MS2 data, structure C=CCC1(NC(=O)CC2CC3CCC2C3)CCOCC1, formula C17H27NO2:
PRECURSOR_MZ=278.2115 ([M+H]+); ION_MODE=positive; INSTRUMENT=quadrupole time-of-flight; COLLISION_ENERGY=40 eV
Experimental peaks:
67.0549 [0.07] (C5H7+)
77.0396 [0.04] (C6H5+)
79.0549 [0.14] (C6H7+)
81.0706 [0.19] (C6H9+)
91.0549 [0.08] (C7H7+)
93.0705 [0.11] (C7H9+)
95.0862 [1.00] (C7H11+)
109.1018 [0.18] (C8H13+)
112.1128 [0.03] (C7H14N+)
119.0860 [0.10] (C9H11+)
137.0969 [0.09] (C9H13O+)
154.1230 [0.52] (C9H16NO+)
CCS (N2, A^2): 167.3
